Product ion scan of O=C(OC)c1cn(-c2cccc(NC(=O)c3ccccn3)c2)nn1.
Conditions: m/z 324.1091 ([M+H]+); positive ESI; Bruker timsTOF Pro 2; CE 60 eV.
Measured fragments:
78.0344:100[C5H4N+] 87.0234:3 104.0505:2[C7H6N+] 114.0342:30 115.0548:12 127.0548:4 142.0292:11 142.0654:8 169.0759:3[C11H9N2+] 170.0604:8 207.0795:3
Ion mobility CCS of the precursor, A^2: 180.7
